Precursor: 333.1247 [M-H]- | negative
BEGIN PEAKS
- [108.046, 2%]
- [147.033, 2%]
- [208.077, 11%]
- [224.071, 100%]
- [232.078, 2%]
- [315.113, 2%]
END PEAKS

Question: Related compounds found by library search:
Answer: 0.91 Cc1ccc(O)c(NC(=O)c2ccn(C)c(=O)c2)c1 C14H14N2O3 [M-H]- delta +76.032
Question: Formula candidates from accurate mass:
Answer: C20H18N2O3 (+0.7 ppm), C17H22N2O3S (-9.4 ppm), C10H21F3N4O3S (+10.0 ppm); 65 CHNOPSFCl formulas within 10 ppm
Question: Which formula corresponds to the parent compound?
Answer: C20H18N2O3
Question: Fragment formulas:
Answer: 224.071 C14H10NO2-; 208.077 C14H10NO-
Question: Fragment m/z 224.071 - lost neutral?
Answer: C6H7NO
Question: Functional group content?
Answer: amide, phenol, benzene ring, pyridine
Question: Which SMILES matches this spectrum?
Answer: Cn1ccc(C(=O)Nc2cc(Cc3ccccc3)ccc2O)cc1=O
Question: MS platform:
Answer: Bruker timsTOF Pro 2
Question: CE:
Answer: 40 eV
Question: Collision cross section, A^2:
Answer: 190.2
